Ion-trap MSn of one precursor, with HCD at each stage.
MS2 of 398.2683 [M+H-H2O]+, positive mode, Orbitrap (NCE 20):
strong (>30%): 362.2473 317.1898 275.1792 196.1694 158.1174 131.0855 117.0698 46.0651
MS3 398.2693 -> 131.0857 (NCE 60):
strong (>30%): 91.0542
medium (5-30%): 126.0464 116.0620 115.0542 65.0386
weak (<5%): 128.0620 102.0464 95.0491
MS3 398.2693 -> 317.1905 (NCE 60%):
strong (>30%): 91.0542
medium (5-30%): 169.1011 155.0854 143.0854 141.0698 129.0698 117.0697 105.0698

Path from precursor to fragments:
C25H36NO3+ -(C15H25NO3)-> C10H11+
C25H36NO3+ -(C2H11NO2)-> C23H25O+
1. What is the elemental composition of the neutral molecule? C25H37NO4
2. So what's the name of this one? Bimatoprost
3. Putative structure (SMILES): CCNC(=O)CCCC=CCC1C(O)CC(O)C1C=CC(O)CCc1ccccc1
